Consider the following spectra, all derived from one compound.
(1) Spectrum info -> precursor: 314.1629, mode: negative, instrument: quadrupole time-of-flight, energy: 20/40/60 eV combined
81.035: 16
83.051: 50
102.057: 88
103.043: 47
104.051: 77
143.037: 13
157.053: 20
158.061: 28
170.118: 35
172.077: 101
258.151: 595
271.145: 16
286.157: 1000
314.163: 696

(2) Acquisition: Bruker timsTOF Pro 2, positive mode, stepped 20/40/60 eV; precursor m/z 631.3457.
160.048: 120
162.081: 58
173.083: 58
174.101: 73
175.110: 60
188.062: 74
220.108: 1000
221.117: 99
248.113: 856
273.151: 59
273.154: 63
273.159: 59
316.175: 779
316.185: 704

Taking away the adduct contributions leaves 315.1702 from 314.1629 as [M-H]-; 315.1692 from 631.3457 as [2M+H]+.
formula: C16H21N5O2
fragments: from the [2M+H]+ precursor, 248.113 C11H14N5O2+
smiles: CCC(OC1CCCC1)C(=O)Nc1ccc(-c2nnn[nH]2)cc1
